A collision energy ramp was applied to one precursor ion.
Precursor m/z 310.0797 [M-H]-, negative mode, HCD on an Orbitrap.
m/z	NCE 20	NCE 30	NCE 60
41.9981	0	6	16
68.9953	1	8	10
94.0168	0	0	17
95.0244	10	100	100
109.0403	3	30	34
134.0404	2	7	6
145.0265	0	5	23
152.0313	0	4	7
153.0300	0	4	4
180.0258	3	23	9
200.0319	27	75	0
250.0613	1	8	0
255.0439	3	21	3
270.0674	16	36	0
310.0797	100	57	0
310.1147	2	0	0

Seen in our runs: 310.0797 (C14H11F3N3O2-) tops the low-energy scan, 95.0244 (C4H3N2O-) tops the high-energy scan.
FRAGMENTS: 270.0674 C14H9FN3O2-; 255.0439 C13H6FN3O2-; 145.0265 C7H4F3-; 109.0403 C5H5N2O-; 95.0244 C4H3N2O-; 94.0168 C4H2N2O-; 41.9981 CNO-
FORMULA: C14H12F3N3O2
NAME: 2-METHOXY-N-{[2-(TRIFLUOROMETHYL)PHENYL]METHYL}PYRIMIDINE-5-CARBOXAMIDE
SMILES: COc1ncc(C(=O)NCc2ccccc2C(F)(F)F)cn1
